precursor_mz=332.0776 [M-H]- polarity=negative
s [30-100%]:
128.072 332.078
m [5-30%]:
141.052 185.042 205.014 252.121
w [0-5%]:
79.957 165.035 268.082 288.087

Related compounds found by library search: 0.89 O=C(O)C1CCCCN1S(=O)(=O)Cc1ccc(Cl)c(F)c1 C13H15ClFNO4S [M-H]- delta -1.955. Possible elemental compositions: C14H17F2NO4S (+0.7 ppm), C13H15F3N3O2P (-1.6 ppm), C10H22ClFN3O2PS (+1.8 ppm), C11H16ClN5O5 (+2.6 ppm), C11H21F2NO4S2 (-9.4 ppm); 71 CHNOPSFCl formulas within 10 ppm. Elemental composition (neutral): C14H17F2NO4S. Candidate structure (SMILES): O=C(O)C1CCCCN1S(=O)(=O)Cc1ccc(C(F)F)cc1. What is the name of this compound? 1-{[4-(difluoromethyl)phenyl]methanesulfonyl}piperidine-2-carboxylic acid. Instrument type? Bruker timsTOF Pro 2. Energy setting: 20 eV. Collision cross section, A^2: 171.9.
